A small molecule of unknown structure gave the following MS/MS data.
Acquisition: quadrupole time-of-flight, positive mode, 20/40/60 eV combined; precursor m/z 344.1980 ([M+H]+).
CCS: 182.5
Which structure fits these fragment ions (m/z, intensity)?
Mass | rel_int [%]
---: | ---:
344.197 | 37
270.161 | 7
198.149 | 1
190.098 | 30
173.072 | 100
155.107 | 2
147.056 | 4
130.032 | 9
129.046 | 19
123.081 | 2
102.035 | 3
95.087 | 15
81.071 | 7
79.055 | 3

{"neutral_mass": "343.1896", "fragments": "190.098 C10H12N3O+, 173.072 C10H9N2O+, 129.046 C8H5N2+, 95.087 C7H11+, 81.071 C6H9+", "formula": "C19H25N3O3", "name": "methyl 2-(1-{[2-(4-oxo-3,4-dihydroquinazolin-3-yl)ethyl]amino}cyclohexyl)acetate", "smiles": "C(Cn1cnc2ccccc2c1=O)NC1(CC(=O)OC)CCCCC1"}
